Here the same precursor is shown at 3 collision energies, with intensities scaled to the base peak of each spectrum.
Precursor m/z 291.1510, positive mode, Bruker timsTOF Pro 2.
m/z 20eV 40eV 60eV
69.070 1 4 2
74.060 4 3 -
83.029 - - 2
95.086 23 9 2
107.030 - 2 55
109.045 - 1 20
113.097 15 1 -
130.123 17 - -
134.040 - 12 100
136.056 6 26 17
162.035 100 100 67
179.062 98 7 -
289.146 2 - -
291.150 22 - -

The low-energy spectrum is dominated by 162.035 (C9H5FNO+), the high-energy spectrum by 134.040 (C8H5FN+).
Precursor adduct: [M+H]+. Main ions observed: 179.062 C9H8FN2O+, 162.035 C9H5FNO+, 136.056 C8H7FN+, 134.040 C8H5FN+, 130.123 C7H16NO+, 113.097 C7H13O+, 109.045 C7H6F+, 95.086 C7H11+. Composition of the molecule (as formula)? C16H19FN2O2. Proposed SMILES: CC1(C)CC(NC(=O)c2c[nH]c3cc(F)ccc23)CCO1. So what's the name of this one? N-(2,2-dimethyloxan-4-yl)-6-fluoro-1H-indole-3-carboxamide.
